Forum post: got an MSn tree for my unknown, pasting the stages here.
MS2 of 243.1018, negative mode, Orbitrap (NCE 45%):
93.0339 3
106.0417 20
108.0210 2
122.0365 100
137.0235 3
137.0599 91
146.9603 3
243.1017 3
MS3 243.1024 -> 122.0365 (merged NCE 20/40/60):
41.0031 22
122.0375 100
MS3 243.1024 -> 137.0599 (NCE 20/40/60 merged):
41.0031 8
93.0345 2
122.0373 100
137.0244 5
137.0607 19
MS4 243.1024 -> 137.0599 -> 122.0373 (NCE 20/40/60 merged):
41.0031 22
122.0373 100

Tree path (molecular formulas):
C15H15O3- -(C8H9O)-> C7H6O2-
C15H15O3- -(C7H6O)-> C8H9O2- -(CH3)-> C7H6O2-
{"adduct": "[M-H]-", "formula": "C15H16O3", "np_class": "Shikimates and Phenylpropanoids / Stilbenoids", "name": "Batatasin IV", "smiles": "COc1cc(O)cc(CCc2ccccc2O)c1", "main_genus": "Dioscorea"}
